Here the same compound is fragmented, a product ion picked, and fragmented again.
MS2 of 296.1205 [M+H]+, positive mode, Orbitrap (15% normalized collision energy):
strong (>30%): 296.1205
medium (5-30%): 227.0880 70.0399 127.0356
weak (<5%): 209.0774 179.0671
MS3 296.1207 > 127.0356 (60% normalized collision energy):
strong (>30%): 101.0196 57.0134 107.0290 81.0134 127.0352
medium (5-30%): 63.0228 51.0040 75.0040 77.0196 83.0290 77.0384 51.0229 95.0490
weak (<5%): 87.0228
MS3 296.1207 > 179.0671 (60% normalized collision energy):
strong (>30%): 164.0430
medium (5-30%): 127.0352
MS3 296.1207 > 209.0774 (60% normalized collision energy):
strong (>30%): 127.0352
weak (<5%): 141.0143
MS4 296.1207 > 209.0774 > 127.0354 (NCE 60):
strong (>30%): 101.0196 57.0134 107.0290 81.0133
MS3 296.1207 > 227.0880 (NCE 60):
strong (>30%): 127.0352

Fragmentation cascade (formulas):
C14H16F2N3O2+ -(C7H11N3O2)-> C7H5F2+
C14H16F2N3O2+ -(C3H7N3O2)-> C11H9F2+
C14H16F2N3O2+ -(C2H5N3O)-> C12H11F2O+ -(C5H6O)-> C7H5F2+
C14H16F2N3O2+ -(C2H3N3)-> C12H13F2O2+
What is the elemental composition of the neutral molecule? C14H15F2N3O2. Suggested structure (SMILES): OCC1COC(Cn2cncn2)(c2ccc(F)cc2F)C1.
